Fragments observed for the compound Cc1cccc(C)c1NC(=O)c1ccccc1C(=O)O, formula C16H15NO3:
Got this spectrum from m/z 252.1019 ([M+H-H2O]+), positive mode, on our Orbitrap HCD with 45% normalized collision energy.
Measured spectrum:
252.1025,21; 234.0921,13; 224.1074,9; 133.0283,59; 130.0286,42; 105.0697,100; 105.0333,9; 103.0540,22; 95.0490,14; 79.0540,46
